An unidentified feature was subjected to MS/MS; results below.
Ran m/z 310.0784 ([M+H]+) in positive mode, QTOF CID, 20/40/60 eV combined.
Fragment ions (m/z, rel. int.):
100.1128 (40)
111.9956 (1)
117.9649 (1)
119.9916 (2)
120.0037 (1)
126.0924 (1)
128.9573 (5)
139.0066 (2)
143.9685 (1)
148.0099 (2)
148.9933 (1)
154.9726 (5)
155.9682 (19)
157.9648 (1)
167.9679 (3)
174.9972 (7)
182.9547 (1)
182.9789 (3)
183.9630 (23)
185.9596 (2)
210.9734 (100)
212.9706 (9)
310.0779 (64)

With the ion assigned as [M+H]+, the free molecule has mass 310.0784 - 1.0073 = 309.0711.
Note: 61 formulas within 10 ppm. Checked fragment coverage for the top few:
C9H13F2N5O3S +1.3 ppm, 89%
C14H16ClN3OS +2.8 ppm, 95%
C13H16N3O2PS +3.4 ppm, 95%
C11H14ClF2N3O3 +6.3 ppm, 91%
Candidates C14H16ClN3OS and C13H16N3O2PS share identical fragment coverage; final call C14H16ClN3OS (+2.8 ppm, RDBE 8).
Reading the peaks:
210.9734 C8H4ClN2OS+, loss of C6H13N
167.9679 C7H3ClNS+, loss of C7H14N2O
100.1128 C6H14N+, loss of C8H3ClN2OS
Rough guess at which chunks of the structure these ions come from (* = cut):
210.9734 *C(=O)c1c[nH]nc1-c1ccc(Cl)s1
100.1128 *N1CCC(C)CC1
What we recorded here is 1-[3-(5-chlorothiophen-2-yl)-1H-pyrazole-4-carbonyl]-4-methylpiperidine, with formula C14H16ClN3OS and SMILES CC1CCN(C(=O)c2c[nH]nc2-c2ccc(Cl)s2)CC1.
